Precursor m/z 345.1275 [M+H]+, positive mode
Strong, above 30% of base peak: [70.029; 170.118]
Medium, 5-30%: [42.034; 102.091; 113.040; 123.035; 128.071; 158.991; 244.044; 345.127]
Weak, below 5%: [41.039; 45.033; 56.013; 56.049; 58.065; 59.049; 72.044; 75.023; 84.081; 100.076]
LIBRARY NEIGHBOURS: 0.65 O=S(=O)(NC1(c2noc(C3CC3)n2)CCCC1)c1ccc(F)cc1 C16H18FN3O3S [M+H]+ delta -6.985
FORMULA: C15H21FN2O4S
FRAGMENTS: 170.118 C9H16NO2+, 158.991 C6H4FO2S+, 102.091 C5H12NO+, 70.029 C3H4NO+, 42.034 C2H4N+
GROUPS: amide, sulfonamide, benzene ring, morpholine, aryl fluoride
SMILES: CC1CN(C(=O)CCCNS(=O)(=O)c2ccc(F)cc2)CCO1
INSTRUMENT: Orbitrap ID-X, MSn scans merged into one pseudo-MS2
COLLISION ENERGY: merged NCE 15/20/30/40/60
